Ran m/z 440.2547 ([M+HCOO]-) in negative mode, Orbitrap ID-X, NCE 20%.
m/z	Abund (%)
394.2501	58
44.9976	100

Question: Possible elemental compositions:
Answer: C19H34ClN7 (+0.2 ppm), C24H33N3O2 (-2.0 ppm), C16H35ClFN7O (-2.7 ppm), C18H38ClN3O4 (+3.6 ppm); 18 CHNOPSFCl formulas within 5 ppm
Question: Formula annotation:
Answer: C24H33N3O2
Question: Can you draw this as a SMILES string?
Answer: CCc1ccc(CNC(=O)CC2CCN(C(=O)c3[nH]c(C)c(C)c3C)CC2)cc1
